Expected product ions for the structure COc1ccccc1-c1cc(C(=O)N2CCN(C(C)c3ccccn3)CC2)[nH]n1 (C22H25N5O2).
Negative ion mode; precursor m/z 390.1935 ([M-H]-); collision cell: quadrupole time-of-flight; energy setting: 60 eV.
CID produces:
STRONG [30-100%]	118.0299
MEDIUM [5-30%]	171.0549 [C10H7N2O-]; 226.0607 [C12H8N3O2-]; 240.0776 [C13H10N3O2-]
WEAK [0-5%]	143.0512; 157.0294; 183.0570 [C11H7N2O-]; 185.0716 [C11H9N2O-]; 186.0447; 213.0515 [C11H7N3O2-]; 225.0563; 228.0767 [C12H10N3O2-]; 269.1059; 283.1224
